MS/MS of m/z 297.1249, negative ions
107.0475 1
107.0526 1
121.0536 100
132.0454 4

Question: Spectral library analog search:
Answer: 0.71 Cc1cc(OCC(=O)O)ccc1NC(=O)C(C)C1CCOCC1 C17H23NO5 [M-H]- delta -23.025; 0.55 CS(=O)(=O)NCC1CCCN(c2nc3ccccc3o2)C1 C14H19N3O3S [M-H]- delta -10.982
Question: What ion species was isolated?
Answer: [M-H]-
Question: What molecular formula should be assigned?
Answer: C17H18N2O3
Question: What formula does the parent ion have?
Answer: C17H17N2O3-
Question: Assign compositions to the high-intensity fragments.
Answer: 132.0454 C8H6NO-, 121.0536 C7H7NO-
Question: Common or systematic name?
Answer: 5-(2,6-dimethyl-3,4-dihydro-2H-1,4-benzoxazine-4-carbonyl)-2-methyl-1,4-dihydropyridin-4-one
Question: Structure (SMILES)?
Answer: Cc1ccc2c(c1)N(C(=O)c1c[nH]c(C)cc1=O)CC(C)O2
Question: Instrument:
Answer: Bruker timsTOF Pro 2
Question: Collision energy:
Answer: 60 eV
Question: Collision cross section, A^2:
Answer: 173.0
